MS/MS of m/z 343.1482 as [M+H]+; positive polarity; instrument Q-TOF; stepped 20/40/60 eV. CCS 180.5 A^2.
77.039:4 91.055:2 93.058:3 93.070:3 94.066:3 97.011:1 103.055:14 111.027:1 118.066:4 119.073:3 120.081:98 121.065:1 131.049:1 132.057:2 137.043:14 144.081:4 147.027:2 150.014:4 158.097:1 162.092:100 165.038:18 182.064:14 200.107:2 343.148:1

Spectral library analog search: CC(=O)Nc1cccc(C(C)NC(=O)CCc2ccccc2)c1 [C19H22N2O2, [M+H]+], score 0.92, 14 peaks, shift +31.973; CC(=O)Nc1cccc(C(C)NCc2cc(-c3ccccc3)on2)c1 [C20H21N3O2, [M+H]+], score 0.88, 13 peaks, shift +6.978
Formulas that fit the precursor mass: C10H24FN6O2PS (+1.8 ppm), C19H22N2O2S (+2.1 ppm), C10H21F2N6O3P (+8.3 ppm); 66 CHNOPSFCl formulas within 10 ppm
Provide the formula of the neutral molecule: C19H22N2O2S
Structure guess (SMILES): C(C)(=O)Nc1cccc(C(C)NC(=O)C2CC2c2ccc(C)s2)c1
